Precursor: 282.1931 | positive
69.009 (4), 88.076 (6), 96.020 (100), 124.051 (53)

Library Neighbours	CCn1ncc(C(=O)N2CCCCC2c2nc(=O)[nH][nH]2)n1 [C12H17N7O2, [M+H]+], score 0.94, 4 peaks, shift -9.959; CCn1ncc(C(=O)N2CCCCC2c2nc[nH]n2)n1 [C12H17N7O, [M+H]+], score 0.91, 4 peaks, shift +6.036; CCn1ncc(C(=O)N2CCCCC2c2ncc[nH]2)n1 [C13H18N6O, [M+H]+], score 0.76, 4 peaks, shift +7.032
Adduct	[M+H]+
Neutral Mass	281.1852
Formula	C13H23N5O2
Smiles	n1(CC)ncc(C(=O)NCC(C)(C)N2CCOCC2)n1
Instrument	Bruker timsTOF Pro 2
Collision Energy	60 eV
Ccs	167.2
